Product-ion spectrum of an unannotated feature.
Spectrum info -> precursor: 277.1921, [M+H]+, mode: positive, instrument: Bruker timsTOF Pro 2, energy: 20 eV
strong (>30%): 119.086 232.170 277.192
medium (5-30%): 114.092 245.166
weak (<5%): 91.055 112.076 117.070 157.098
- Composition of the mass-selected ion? C16H25N2O2+
- What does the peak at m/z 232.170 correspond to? C15H22NO+
- Which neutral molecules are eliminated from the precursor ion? CH3NO (formamide (or NH3 + CO)) to 232.170
- Formula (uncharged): C16H24N2O2
- Please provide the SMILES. CCc1ccccc1CN1CCCC1(COC)C(N)=O
- Title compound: 1-[(2-ethylphenyl)methyl]-2-(methoxymethyl)pyrrolidine-2-carboxamide
